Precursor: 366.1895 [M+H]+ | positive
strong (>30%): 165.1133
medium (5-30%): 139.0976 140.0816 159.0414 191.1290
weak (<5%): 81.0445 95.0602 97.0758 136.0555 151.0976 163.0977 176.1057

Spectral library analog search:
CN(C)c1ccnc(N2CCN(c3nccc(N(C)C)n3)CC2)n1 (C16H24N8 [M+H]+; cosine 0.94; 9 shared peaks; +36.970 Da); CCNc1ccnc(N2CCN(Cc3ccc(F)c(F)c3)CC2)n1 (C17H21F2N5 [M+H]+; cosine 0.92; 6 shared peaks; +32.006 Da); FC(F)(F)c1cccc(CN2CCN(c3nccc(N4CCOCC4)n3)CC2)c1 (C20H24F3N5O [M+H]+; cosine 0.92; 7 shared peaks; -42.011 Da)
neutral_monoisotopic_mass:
365.1827
Formulas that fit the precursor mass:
C20H28FNO2S (-0.7 ppm), C14H27F4NO5 (-0.9 ppm), C18H22F3N5 (-1.4 ppm), C15H23N7O4 (+2.9 ppm); 19 CHNOPSFCl formulas within 5 ppm
What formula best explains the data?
C18H22F3N5
Double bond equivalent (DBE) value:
9
Candidate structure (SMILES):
FC(F)(F)c1ccccc1CN1CCN(c2nccc(N(C)C)n2)CC1
Which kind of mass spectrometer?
Orbitrap ID-X
Collision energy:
NCE 60%
